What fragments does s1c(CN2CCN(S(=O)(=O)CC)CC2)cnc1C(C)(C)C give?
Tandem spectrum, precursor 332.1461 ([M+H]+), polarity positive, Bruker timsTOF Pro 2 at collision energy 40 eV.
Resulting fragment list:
strong (>30%): 154.069 137.043 120.081
medium (5-30%): 96.081 191.086 142.070 139.046 127.058
